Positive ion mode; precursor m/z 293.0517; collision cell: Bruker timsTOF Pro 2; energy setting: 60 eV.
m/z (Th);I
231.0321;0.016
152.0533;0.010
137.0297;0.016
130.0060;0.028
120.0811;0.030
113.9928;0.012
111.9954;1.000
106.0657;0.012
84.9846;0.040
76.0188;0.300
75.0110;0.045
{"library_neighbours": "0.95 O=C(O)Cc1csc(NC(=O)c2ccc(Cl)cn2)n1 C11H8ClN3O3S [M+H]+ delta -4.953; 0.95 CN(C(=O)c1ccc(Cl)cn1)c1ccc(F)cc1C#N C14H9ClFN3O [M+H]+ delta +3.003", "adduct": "[M+H]+", "neutral_mass": "292.0437", "candidate_formulas": "C14H13ClN2OS (+2.4 ppm), C6H8F4N4O5 (+4.6 ppm), C9H13ClF4N2S (+6.9 ppm); 65 CHNOPSFCl formulas within 10 ppm", "formula": "C14H13ClN2OS", "fragments": "111.9954 C5H3ClN+, 76.0188 C5H2N+, 75.0110 C5HN+", "smiles": "N(C)(C(=O)c1cc(Cl)ccn1)c1cccc(SC)c1", "name": "4-chloro-N-methyl-N-[3-(methylsulfanyl)phenyl]pyridine-2-carboxamide"}
